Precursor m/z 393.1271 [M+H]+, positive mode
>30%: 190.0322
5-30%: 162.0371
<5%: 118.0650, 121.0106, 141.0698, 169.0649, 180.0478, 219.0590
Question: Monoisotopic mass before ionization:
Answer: 392.1195
Question: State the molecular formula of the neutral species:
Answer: C22H20N2O3S
Question: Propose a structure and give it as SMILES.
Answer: CCc1nc2ccc(C(=O)N3CCC4(CC3)OC(=O)c3ccccc34)cc2s1
Question: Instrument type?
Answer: Orbitrap ID-X
Question: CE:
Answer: NCE 60
